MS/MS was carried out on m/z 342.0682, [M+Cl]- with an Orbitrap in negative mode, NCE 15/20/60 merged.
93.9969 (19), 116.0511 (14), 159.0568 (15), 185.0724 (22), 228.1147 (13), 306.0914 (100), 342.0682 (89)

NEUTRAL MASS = 307.0991
CANDIDATE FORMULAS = C14H17N3O3S (-0.9 ppm), C12H11F2N7O (-1.7 ppm), C14H14F5NO (-2.5 ppm), C9H20F2NO6P (-2.7 ppm), C14H20ClF2NS (+4.9 ppm); 26 CHNOPSFCl formulas within 5 ppm
FORMULA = C14H17N3O3S
FRAGMENTS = 306.0914 C14H16N3O3S-; 185.0724 C11H9N2O-; 159.0568 C9H7N2O-; 116.0511 C8H6N-; 93.9969 CH4NO2S-
SMILES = CS(=O)(=O)N1CCN(C(=O)c2cccc3cc[nH]c23)CC1
